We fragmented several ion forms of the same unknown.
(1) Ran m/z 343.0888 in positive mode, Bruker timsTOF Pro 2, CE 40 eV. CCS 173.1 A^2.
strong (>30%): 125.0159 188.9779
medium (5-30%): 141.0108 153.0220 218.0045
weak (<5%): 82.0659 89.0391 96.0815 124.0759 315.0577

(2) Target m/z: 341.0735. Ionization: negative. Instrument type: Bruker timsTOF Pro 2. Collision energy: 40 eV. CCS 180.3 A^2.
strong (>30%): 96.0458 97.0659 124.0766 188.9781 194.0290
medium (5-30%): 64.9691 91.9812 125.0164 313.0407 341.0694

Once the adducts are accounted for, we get 342.0815 from 343.0888 as [M+H]+, 342.0808 from 341.0735 as [M-H]-.
1. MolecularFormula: C15H19ClN2O3S
2. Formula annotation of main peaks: from the [M+H]+ precursor, 218.0045 C8H9ClNO2S+, 188.9779 C7H6ClO2S+, 125.0159 C7H6Cl+, 124.0759 C7H10NO+, 89.0391 C7H5+
3. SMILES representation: Cc1cccc(Cl)c1S(=O)(=O)N1CC(NC(=O)C2CCC2)C1
